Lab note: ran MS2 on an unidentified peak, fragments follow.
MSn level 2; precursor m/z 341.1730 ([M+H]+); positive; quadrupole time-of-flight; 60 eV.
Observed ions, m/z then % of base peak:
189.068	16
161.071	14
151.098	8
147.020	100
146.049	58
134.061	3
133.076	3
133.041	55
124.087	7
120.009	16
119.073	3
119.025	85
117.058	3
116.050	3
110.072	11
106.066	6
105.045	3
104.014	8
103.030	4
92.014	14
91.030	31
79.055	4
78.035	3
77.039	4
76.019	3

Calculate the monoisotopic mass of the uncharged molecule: 340.1648. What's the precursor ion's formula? C17H21N6O2+. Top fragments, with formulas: 161.071 C9H9N2O+, 151.098 C7H11N4+, 147.020 C7H3N2O2+, 133.041 C7H5N2O+, 119.025 C6H3N2O+, 110.072 C5H8N3+, 104.014 C6H2NO+, 91.030 C5H3N2+. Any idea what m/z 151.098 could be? C7H11N4+. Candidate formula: C17H20N6O2. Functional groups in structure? amide, pyridine. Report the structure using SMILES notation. CCCc1noc2ncc(C(=O)N3CCn4c(CC)nnc4C3)cc12. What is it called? 5-{3-ethyl-5H,6H,7H,8H-[1,2,4]triazolo[4,3-a]pyrazine-7-carbonyl}-3-propyl-[1,2]oxazolo[5,4-b]pyridine.
